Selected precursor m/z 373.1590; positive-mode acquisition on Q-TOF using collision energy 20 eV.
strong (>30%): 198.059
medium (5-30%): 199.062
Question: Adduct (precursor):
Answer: [M+H]+
Question: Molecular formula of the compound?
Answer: C20H24N2O3S
Question: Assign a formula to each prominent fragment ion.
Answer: 198.059 C9H12NO2S+
Question: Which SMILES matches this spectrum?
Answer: Cc1ccccc1CC(C)NC(=O)N1CCS(=O)(=O)c2ccccc2C1
